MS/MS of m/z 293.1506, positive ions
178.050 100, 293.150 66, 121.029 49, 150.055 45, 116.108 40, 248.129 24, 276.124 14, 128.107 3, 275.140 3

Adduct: [M+H]+
Formula: C15H20N2O4
Precursor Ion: C15H21N2O4+
Smiles: C(N)(=O)COc1ccccc1C(=O)N1CCOCC(C)C1
Instrument: Bruker timsTOF Pro 2
Collision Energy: 20 eV
Ccs: 165.5
